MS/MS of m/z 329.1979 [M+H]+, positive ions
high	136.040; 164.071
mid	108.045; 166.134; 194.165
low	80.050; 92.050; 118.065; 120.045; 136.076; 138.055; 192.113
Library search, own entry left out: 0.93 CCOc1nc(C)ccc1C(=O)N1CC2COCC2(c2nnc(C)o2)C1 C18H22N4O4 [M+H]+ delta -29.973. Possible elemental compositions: C18H24N4O2 (+2.1 ppm), C10H29ClN8S (-5.5 ppm), C15H28N4O2S (-8.1 ppm); 29 CHNOPSFCl formulas within 10 ppm. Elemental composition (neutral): C18H24N4O2. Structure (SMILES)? n1ccn(C)c1C1CCCN(C(=O)c2ccc(C)nc2OCC)C1. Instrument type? Bruker timsTOF Pro 2. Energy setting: 40 eV. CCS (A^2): 179.0.
